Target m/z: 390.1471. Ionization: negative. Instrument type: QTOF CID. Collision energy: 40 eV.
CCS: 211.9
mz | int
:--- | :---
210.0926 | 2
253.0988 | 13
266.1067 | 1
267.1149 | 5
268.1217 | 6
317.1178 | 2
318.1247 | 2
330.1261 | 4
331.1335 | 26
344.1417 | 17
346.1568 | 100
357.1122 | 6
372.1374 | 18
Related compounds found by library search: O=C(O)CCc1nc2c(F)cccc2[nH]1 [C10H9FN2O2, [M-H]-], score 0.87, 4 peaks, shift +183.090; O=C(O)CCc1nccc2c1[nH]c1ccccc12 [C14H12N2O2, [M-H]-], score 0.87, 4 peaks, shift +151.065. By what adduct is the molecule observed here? [M-H]-. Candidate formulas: C23H17N7 (-0.4 ppm), C15H27ClN5O3P (+1.0 ppm), C22H21N3O4 (+3.0 ppm), C22H24F3NS (-9.7 ppm), C16H23F6NO3 (-9.8 ppm); 112 CHNOPSFCl formulas within 10 ppm. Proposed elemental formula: C22H21N3O4. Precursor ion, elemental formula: C22H20N3O4-. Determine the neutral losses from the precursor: H2O (water) to 372.1374, CO2 (carbon dioxide) to 346.1568, CH2O2 (formic acid (or H2O + CO)) to 344.1417. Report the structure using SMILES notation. Cc1cc(C=Cc2nc(C)c(CCC(=O)O)c(=O)[nH]2)ccc1Oc1cccnc1.
